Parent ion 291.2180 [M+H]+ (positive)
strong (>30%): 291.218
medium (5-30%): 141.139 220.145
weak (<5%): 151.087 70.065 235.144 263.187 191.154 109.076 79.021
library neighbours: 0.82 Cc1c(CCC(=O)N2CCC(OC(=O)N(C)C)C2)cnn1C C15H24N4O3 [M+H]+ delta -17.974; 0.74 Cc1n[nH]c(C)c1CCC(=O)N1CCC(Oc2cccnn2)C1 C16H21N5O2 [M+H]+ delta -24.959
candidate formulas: C16H26N4O (+0.2 ppm), C16H34S2 (+1.8 ppm), C13H27FN4O2 (-3.7 ppm), C15H30O5 (+4.8 ppm)
formula: C16H26N4O
smiles: Cc1n[nH]c(C)c1CCC(=O)N1CCC(N2CCCC2)C1
instrument: Orbitrap ID-X
collision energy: NCE 20%
